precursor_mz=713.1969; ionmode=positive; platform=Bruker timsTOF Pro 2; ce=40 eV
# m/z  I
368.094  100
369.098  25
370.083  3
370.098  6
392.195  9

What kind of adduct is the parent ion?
[2M+Na]+
Which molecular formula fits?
C18H19NO4S
